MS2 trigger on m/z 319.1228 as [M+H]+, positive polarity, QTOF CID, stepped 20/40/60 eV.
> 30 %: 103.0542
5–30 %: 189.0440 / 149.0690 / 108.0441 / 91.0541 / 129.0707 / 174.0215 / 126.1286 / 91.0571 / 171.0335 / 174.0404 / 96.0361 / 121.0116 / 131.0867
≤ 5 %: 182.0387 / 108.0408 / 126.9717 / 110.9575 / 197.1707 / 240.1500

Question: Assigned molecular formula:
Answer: C15H18N4O2S
Question: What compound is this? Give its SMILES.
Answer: CS(=O)c1nncn1CC(=O)NC1(c2ccccc2)CCC1
